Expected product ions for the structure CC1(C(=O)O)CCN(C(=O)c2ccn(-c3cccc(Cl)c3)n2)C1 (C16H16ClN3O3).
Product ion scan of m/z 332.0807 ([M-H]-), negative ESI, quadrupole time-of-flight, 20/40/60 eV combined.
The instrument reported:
> 30 %: [177.022 [C9H6ClN2-], 332.080 [C16H15ClN3O3-]]
5–30 %: [126.011, 141.045 [C9H5N2-], 288.091 [C15H15ClN3O-]]
≤ 5 %: [150.011]
